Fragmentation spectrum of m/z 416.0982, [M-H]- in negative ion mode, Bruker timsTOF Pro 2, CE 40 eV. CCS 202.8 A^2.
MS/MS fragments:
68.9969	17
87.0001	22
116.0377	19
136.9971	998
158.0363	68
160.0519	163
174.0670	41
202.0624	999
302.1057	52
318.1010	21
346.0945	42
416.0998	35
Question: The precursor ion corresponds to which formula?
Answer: C19H13F3N5O3-
Question: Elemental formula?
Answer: C19H14F3N5O3
Question: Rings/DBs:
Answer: 14
Question: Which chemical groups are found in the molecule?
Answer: amide, benzene ring, furan, pyrazole, trifluoromethyl
Question: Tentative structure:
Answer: Cc1ccc(-c2n[nH]c(NC(=O)c3cccc(-c4noc(C(F)(F)F)n4)c3)c2C)o1
